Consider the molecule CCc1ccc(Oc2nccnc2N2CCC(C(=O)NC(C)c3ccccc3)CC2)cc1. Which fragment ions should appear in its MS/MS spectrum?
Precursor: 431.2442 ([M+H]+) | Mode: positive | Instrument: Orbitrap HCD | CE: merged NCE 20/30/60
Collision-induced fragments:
+++ (> 30 %):
105.070 [C8H9+] 310.155 [C18H20N3O2+] 431.243 [C26H31N4O2+]
++ (5–30 %):
79.054 [C6H7+] 95.049 [C6H7O+] 119.085 228.113 [C13H14N3O+] 254.129 [C15H16N3O+] 282.160 [C17H20N3O+] 327.181 [C18H23N4O2+]
+ (≤ 5 %):
103.054 [C8H7+] 216.113 [C12H14N3O+]
